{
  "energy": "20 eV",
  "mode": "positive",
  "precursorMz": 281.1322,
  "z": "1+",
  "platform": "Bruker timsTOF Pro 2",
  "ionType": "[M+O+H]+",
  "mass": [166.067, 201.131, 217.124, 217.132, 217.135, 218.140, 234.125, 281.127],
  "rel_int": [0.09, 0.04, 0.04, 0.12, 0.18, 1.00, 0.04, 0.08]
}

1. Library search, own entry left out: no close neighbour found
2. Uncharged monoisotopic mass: 264.1296
3. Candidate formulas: C14H20N2OS (+1.4 ppm), C16H21ClO (+7.3 ppm), C16H18F2O (-9.7 ppm); 17 CHNOPSFCl formulas within 10 ppm
4. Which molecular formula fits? C14H20N2OS
5. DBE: 6
6. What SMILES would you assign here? CSCc1cccc(CNC(=O)N2CCCC2)c1
